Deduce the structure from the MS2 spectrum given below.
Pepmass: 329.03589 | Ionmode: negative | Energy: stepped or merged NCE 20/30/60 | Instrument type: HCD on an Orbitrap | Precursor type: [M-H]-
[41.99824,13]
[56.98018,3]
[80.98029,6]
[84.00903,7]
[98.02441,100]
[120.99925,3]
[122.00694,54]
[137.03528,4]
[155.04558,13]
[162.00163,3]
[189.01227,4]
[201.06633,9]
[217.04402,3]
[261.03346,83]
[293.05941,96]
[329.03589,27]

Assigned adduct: [M-H]-. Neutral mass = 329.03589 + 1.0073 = 330.0432 Da.
Taking C13H15ClN2O4S from the 56 candidates at 5 ppm (-2.8 ppm error, RDBE 7).
Annotated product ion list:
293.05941 C13H13N2O4S-, loss of hydrogen chloride (ClH)
261.03346 C12H9N2O3S-, loss of CH5ClO
155.04558 C6H7N2O3-, loss of C7H7ClOS
122.00694 C6H4NS-, loss of C7H10ClNO4
98.02441 C4H4NO2-, loss of C9H10ClNO2S
84.00903 C3H2NO2-, loss of C10H12ClNO2S
41.99824 CNO-, loss of C12H14ClNO3S; cyanate
Fragment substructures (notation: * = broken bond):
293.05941 *c1ccc(C(CNC(=O)CN2C(=O)CCC2=O)OC)s1
261.03346 *c1ccc(C(*)CNC(=O)CN2C(=O)CCC2=O)s1
155.04558 *NC(=O)CN1C(=O)CCC1=O
98.02441 *N1C(=O)CCC1=O
Output: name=N-[2-(5-chlorothiophen-2-yl)-2-methoxyethyl]-2-(2,5-dioxopyrrolidin-1-yl)acetamide; formula=C13H15ClN2O4S; smiles=COC(CNC(=O)CN1C(=O)CCC1=O)c1ccc(Cl)s1
